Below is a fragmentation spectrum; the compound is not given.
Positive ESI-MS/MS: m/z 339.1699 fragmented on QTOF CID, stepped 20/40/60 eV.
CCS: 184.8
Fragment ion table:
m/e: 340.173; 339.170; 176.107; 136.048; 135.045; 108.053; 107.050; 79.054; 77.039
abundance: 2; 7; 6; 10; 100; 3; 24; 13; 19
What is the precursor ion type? [M+H]+. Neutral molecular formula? C20H22N2O3. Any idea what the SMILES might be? Cc1c(O)cccc1C(=O)NCC1CC(=O)N(C)C1c1ccccc1.
